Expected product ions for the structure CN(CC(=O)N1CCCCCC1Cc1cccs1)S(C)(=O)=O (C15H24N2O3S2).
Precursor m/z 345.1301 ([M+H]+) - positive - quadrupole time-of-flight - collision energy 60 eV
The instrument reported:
{"mz": [97.0114,98.0971,122.0280,137.0433,126.0922,123.0272,78.9861,190.1228,95.0864,111.0269,81.0715,176.0747,103.0551,117.0701],
 "y": [999,760,675,166,162,160,113,73,59,37,27,23,21,21]}
Collision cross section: 172.6
